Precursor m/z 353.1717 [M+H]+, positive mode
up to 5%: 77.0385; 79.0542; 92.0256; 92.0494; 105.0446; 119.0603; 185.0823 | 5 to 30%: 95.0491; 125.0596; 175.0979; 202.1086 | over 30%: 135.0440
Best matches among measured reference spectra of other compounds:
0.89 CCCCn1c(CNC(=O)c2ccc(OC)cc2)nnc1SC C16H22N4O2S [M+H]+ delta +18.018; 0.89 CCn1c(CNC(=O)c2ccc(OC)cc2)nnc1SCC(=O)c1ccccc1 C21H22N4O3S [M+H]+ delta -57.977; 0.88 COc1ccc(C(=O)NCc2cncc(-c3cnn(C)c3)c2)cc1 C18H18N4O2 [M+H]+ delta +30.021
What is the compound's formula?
C18H20N6O2
What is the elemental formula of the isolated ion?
C18H21N6O2+
Key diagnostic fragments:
135.0440 = methylenedioxybenzyl or methoxybenzoyl; 77.0385 = phenyl
SMILES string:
CCc1nc(C2CN(C(=O)c3ccc(OC)cc3)Cc3cn[nH]c32)n[nH]1
Instrument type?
Orbitrap ID-X
CE:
NCE 60%
